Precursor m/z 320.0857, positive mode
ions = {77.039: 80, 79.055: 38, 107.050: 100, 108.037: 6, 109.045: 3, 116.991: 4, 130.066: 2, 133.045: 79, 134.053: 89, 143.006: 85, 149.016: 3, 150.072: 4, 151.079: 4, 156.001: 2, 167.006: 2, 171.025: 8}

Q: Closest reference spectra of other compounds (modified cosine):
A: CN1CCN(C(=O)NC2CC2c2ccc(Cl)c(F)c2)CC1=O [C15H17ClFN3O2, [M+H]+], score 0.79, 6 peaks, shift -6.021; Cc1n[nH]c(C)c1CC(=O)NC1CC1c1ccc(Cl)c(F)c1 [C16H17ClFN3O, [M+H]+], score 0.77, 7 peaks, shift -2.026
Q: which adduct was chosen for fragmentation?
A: [M+H]+
Q: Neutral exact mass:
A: 319.0775
Q: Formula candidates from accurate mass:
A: C17H15ClFNO2 (+2.8 ppm), C10H17F4N3S2 (-4.9 ppm), C10H11F6N3O2 (+9.0 ppm), C10H20ClF2N3S2 (+9.1 ppm); 67 CHNOPSFCl formulas within 10 ppm
Q: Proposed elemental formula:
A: C17H15ClFNO2
Q: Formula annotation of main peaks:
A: 143.006 C7H5ClF+; 134.053 C9H7F+; 133.045 C9H6F+
Q: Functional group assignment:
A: amide; phenol; benzene ring; aryl fluoride; aryl chloride
Q: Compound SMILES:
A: O=C(Cc1ccccc1O)NC1CC1c1ccc(Cl)c(F)c1
Q: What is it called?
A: N-[(1R,2S)-2-(4-chloro-3-fluorophenyl)cyclopropyl]-2-(2-hydroxyphenyl)acetamide
Q: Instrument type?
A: Bruker timsTOF Pro 2
Q: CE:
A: 60 eV
Q: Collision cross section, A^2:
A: 180.1
